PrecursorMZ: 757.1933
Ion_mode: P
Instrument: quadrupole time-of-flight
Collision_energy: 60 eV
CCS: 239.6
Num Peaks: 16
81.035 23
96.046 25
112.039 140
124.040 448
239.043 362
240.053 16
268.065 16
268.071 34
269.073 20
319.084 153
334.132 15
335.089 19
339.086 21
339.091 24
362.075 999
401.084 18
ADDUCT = [2M+H]+
NEUTRAL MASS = 378.0940
FORMULA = C17H13F3N4O3
FRAGMENTS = 362.075 C17H11F3N3O3+; 124.040 C6H6NO2+; 112.039 C5H6NO2+
SMILES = NC(=O)c1ccc(CNC(=O)c2cccc(-n3ccc(C(F)(F)F)n3)c2)o1
